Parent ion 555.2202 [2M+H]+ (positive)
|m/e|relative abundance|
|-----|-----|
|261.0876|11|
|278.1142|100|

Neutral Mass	277.1063
Formula	C13H15N3O4
Fragments	278.1142 C13H16N3O4+, 261.0876 C13H13N2O4+
Smiles	NC(=O)N1CCC(NC(=O)c2cccc(C(=O)O)c2)C1
Instrument	Bruker timsTOF Pro 2
Collision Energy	20 eV
Ccs	212.2
